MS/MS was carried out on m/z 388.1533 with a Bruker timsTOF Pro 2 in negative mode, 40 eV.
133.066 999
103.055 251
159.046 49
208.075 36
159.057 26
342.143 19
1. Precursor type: [M+HCOO]-
2. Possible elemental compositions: C9H26N7O3PS (-1.3 ppm), C18H27ClFNS (+4.1 ppm), C18H21N3O4 (+5.5 ppm), C18H24F3NS (-8.9 ppm); 52 CHNOPSFCl formulas within 10 ppm
3. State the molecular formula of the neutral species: C18H21N3O4
4. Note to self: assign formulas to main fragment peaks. 159.046 C10H7O2-; 133.066 C9H9O-; 103.055 C8H7-
5. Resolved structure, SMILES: Cn1cc(OC2COCC2NC(=O)Cc2ccc3c(c2)COC3)cn1
